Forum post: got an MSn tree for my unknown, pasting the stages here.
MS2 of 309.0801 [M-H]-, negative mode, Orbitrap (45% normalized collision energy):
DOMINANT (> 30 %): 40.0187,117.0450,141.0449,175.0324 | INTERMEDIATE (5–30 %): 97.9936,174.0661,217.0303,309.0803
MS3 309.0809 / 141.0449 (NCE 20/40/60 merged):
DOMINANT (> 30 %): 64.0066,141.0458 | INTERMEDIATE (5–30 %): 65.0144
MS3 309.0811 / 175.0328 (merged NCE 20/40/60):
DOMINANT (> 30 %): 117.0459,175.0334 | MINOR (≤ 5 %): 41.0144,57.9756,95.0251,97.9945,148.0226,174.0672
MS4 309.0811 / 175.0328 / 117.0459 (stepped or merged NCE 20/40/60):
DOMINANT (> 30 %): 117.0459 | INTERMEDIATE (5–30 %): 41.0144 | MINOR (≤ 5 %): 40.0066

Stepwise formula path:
C16H13N4OS-, minus C7H6N2O gives C9H7N2S-, minus C2H2S gives C7H5N2-
formula: C16H14N4OS
smiles: O=C(NCc1ccncc1)c1csc(Nc2ccccc2)n1
